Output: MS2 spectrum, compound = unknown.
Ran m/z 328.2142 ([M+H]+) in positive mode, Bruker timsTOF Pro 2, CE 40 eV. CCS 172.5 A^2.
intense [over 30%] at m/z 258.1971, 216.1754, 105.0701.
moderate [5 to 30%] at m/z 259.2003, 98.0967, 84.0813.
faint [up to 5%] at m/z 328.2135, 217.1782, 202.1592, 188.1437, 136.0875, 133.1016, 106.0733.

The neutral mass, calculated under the [M+H]+ assumption, is 328.2142 - 1.0073 = 327.2069 Da.
How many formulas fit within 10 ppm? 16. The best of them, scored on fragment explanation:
C15H26FN5O2 -0.4 ppm, 51%
C16H30N3O2P -2.0 ppm, 51%
C18H25N5O +3.1 ppm, 92%
C15H29N5OS -7.2 ppm, 51%
Selected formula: C18H25N5O (error +3.1 ppm, RDBE 9).
Main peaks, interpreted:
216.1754 C15H22N+, loss of C3H4N4O
133.1016 C10H13+, loss of C8H13N5O
105.0701 C8H9+, loss of C10H17N5O
98.0967 C6H12N+, loss of C12H14N4O
84.0813 C5H10N+, loss of C13H16N4O; tetrahydropyridinium (piperidine type)
Cleaved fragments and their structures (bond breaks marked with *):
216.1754 *C1CCCN(CCCc2ccccc2C)C1
133.1016 *CCCc1ccccc1C
105.0701 *Cc1ccccc1C
98.0967 *CN1CCCC(*)C1
The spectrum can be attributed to 1-{1-[3-(2-methylphenyl)propyl]piperidin-3-yl}-1H-1,2,4-triazole-3-carboxamide, C18H25N5O, Cc1ccccc1CCCN1CCCC(n2cnc(C(N)=O)n2)C1.
